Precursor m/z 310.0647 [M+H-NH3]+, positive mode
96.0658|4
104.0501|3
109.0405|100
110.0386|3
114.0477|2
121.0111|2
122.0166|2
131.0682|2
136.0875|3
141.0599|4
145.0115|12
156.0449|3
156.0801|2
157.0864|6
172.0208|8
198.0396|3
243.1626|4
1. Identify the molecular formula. C16H14N4O2S
2. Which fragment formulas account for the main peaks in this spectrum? 172.0208 C10H6NS+; 109.0405 C5H5N2O+
3. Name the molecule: N-(3-carbamoyl-5-phenylthiophen-2-yl)-1-methyl-1H-pyrazole-5-carboxamide
4. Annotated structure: c1cccc(-c2cc(C(N)=O)c(NC(=O)c3ccnn3C)s2)c1
5. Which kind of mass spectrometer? Bruker timsTOF Pro 2
6. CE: 60 eV
7. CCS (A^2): 183.3
